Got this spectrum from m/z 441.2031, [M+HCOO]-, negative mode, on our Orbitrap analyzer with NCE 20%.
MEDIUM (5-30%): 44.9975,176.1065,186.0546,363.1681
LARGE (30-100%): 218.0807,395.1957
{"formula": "C23H28N2O4", "smiles": "COC(=O)CNC(=O)C(Cc1ccccc1)NC(=O)c1ccc(C(C)(C)C)cc1", "name": "methyl N-((4-tert-butylphenyl)carbonyl)phenylalanylglycinate"}
